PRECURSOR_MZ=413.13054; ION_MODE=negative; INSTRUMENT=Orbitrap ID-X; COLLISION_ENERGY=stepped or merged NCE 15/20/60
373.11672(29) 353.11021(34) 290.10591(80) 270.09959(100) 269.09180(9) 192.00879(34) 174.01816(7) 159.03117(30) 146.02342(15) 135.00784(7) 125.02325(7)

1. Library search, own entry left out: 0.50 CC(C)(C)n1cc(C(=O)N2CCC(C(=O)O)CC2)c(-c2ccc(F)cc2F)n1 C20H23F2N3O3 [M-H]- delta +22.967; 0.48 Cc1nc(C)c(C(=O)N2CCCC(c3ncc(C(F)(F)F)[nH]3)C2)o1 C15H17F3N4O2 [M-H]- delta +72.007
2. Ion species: [M-H]-
3. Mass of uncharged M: 414.1378
4. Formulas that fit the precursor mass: C17H20F6N2O3 (0.0 ppm), C14H28Cl2N6O2S (+1.6 ppm), C13H28ClN6O3PS (+2.0 ppm); 95 CHNOPSFCl formulas within 5 ppm
5. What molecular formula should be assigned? C17H20F6N2O3
6. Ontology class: Benzenoids > Benzene and substituted derivatives > Benzoic acids and derivatives
7. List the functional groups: amide; secondary amine; benzene ring; piperidine; trifluoromethyl
8. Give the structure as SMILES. O=C(NCC1CCCCN1)c1cc(OCC(F)(F)F)ccc1OCC(F)(F)F
9. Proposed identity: flecainide
